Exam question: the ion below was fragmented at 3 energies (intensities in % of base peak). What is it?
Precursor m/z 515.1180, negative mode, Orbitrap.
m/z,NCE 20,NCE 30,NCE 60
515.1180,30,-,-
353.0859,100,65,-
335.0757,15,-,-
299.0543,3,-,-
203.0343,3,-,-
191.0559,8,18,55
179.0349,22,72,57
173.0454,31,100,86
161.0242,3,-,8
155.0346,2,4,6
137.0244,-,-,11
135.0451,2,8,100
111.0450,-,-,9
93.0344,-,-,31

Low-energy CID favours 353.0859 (C16H17O9-), whereas high-energy CID favours 135.0451 (C8H7O2-).
Precursor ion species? [M-H]-
Which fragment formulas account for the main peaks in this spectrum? 353.0859 C16H17O9-; 335.0757 C16H15O8-; 191.0559 C7H11O6-; 179.0349 C9H7O4-; 173.0454 C7H9O5-; 137.0244 C7H5O3-; 135.0451 C8H7O2-; 93.0344 C6H5O-
Give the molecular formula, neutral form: C25H24O12
Compound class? Organooxygen compounds / Alcohols and polyols
Give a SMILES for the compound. O=C(C=Cc1ccc(O)c(O)c1)OC1CC(O)(C(=O)O)CC(O)C1OC(=O)C=Cc1ccc(O)c(O)c1
